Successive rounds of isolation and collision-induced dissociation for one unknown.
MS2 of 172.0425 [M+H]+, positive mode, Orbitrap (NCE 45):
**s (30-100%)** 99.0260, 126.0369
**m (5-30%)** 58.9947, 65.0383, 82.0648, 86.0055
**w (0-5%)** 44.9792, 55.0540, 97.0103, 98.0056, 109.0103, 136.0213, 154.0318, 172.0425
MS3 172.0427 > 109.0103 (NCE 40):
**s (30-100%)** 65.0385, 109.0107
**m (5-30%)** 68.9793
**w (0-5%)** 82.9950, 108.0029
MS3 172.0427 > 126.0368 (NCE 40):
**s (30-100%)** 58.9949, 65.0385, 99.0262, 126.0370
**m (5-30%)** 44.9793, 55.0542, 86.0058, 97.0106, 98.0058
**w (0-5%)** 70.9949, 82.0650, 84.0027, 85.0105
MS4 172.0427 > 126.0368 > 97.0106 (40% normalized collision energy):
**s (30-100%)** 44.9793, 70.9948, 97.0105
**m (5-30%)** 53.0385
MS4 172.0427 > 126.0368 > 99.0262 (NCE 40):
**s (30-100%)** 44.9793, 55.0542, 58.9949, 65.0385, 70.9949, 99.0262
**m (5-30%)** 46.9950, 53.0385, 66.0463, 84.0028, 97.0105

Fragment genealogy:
C7H10NO2S+ -(CH5NO2)-> C6H5S+
C7H10NO2S+ -(CH2O2)-> C6H8NS+ -(CH3N)-> C5H5S+
C7H10NO2S+ -(CH2O2)-> C6H8NS+ -(CHN)-> C5H7S+
Candidate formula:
C7H9NO2S
Structure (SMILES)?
CC(C)c1scnc1C(=O)O
